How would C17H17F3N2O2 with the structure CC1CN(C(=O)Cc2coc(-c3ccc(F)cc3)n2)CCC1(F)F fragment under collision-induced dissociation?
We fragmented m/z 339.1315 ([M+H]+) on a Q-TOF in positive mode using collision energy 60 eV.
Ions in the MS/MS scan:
30-100%: 121.046	101.039 | 5-30%: 148.056 [C6H8F2NO+]	123.025	116.087 [C6H11FN+]	95.030	75.023 [C6H3+] | 0-5%: 129.045	99.061 [C6H8F+]	96.081 [C6H10N+]	79.055	74.016
Collision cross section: 177.8
